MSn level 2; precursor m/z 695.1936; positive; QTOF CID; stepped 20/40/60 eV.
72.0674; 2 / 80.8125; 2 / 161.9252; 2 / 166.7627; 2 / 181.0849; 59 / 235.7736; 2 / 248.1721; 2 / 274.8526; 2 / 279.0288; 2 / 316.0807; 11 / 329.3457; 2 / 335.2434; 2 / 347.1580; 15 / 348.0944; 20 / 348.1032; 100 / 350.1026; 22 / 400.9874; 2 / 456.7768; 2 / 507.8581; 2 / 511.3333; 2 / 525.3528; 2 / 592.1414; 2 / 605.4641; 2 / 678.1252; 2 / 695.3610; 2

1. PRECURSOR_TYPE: [2M+H]+
2. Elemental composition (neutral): C16H17N3O4S
3. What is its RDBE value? 10
4. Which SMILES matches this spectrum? C=Cc1ccc(S(=O)(=O)Nc2nc3n(c2C(=O)OC)CCC3)cc1
5. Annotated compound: methyl 2-(4-ethenylbenzenesulfonamido)-5H,6H,7H-pyrrolo[1,2-a]imidazole-3-carboxylate
